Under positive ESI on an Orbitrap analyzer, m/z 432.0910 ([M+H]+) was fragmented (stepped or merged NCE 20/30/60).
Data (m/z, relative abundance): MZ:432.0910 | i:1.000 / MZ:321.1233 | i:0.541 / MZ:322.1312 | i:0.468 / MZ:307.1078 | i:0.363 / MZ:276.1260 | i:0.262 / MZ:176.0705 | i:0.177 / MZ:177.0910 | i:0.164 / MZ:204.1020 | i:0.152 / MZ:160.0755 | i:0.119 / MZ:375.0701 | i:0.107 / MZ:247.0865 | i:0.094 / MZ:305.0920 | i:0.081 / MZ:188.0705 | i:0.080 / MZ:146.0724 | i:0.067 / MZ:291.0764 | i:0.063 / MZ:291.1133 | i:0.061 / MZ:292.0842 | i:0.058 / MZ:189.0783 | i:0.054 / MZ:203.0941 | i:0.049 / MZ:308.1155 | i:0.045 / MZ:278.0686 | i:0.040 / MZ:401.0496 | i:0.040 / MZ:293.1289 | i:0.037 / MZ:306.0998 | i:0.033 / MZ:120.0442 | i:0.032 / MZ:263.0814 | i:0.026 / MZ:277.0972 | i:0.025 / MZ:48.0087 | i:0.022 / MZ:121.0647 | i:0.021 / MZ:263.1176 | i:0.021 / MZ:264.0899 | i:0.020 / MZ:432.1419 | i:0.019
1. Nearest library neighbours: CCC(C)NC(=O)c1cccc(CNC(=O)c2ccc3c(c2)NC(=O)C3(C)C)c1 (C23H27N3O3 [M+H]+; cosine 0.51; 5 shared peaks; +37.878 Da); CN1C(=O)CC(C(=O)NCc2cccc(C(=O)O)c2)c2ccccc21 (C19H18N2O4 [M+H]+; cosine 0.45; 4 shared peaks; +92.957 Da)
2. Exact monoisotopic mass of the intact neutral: 431.0845
3. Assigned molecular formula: C20H22BrN3O3
4. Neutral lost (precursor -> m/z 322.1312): CH5BrN
5. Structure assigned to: (R)-1-(4-Bromophenyl)-7,8-dimethoxy-N,4-dimethyl-4,5-dihydro-3H-benzo[d][1,2]diazepine-3-carboxamide
6. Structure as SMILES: CNC(=O)N1N=C(c2ccc(Br)cc2)c2cc(OC)c(OC)cc2CC1C
